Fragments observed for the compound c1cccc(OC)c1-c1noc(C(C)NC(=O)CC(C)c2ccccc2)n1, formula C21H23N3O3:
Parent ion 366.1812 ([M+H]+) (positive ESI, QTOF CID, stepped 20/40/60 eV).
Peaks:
77.0383 7
79.0540 6
91.0544 10
103.0547 5
105.0702 100
107.0493 3
119.0865 3
120.0446 4
122.0603 3
134.0573 9
149.0712 9
190.1233 67
203.0818 5
218.1179 25
220.1082 26
366.1819 9
CCS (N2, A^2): 180.3
